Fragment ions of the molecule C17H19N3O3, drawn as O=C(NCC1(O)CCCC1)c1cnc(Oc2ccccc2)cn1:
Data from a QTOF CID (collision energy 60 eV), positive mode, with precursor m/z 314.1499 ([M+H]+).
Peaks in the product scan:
mz: 77.0390 79.0541 81.0699 89.0386 116.0494 144.0445 171.0559
RA: 90 24 27 47 100 56 19
